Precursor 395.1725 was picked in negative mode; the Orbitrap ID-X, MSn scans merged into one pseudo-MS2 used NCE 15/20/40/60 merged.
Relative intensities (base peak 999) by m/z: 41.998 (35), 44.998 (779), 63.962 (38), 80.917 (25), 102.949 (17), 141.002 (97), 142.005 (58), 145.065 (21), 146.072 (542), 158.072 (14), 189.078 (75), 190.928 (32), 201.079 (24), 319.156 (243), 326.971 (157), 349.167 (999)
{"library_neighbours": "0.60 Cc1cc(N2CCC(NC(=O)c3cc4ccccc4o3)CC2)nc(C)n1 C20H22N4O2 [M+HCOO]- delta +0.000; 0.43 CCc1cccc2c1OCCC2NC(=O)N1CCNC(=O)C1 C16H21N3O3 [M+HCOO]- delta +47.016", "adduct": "[M+HCOO]-", "candidate_formulas": "C20H22N4O2 (+0.1 ppm), C14H27ClF4N2O (-1.4 ppm), C17H31FO2S2 (-1.9 ppm), C18H27N2O3P (-4.7 ppm); 23 CHNOPSFCl formulas within 5 ppm", "formula": "C20H22N4O2", "fragments": "349.167 C20H21N4O2-, 319.156 C19H19N4O-, 189.078 C9H9N4O-, 146.072 C8H8N3-, 41.998 CNO-", "groups": "amide; alcohol; benzene ring; pyridine; pyrrolidine; pyrazole", "smiles": "Cc1cc(C(=O)N2CCC(CO)(c3ccccc3)C2)c2c(C)[nH]nc2n1"}
